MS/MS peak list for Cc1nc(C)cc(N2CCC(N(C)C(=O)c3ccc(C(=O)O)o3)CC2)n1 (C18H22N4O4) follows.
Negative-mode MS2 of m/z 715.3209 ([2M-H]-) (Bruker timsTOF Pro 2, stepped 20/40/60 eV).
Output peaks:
124.041,257
271.156,29
313.168,889
357.157,999
